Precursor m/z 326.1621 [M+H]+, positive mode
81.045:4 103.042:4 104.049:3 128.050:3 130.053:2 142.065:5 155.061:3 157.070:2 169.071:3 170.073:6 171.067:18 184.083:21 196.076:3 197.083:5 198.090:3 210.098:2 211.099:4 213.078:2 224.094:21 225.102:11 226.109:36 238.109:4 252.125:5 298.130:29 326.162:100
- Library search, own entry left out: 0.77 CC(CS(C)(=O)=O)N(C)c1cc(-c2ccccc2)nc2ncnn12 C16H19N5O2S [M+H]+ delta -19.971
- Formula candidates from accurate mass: C15H24N3O3P (-2.2 ppm), C17H19N5O2 (+2.9 ppm), C11H21F2N5O4 (-4.1 ppm), C12H20ClN9 (+5.5 ppm), C14H29ClNO3P (-7.8 ppm); 30 CHNOPSFCl formulas within 10 ppm
- Elemental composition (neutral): C17H19N5O2
- Inferred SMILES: CCOC(=O)C(C)N(C)c1cc(-c2ccccc2)nc2ncnn12
- Putative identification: ethyl 2-[methyl({5-phenyl-[1,2,4]triazolo[1,5-a]pyrimidin-7-yl})amino]propanoate
- MS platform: Bruker timsTOF Pro 2
- CE: stepped 20/40/60 eV
- Collision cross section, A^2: 179.3
